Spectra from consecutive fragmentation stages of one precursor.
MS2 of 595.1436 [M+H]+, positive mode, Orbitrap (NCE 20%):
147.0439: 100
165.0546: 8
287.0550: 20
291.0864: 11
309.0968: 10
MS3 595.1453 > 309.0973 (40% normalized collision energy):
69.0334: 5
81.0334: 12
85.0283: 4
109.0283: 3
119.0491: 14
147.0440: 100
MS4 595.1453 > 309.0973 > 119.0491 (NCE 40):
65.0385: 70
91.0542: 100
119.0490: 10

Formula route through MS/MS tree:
C30H27O13+ -(C15H10O6)-> C15H17O7+ -(C7H10O6)-> C8H7O+
Best-fit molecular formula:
C30H26O13
Structure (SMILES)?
O=C(C=Cc1ccc(O)cc1)OCC1OC(Oc2c(-c3ccc(O)cc3)oc3cc(O)cc(O)c3c2=O)C(O)C(O)C1O
Can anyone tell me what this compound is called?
Tiliroside
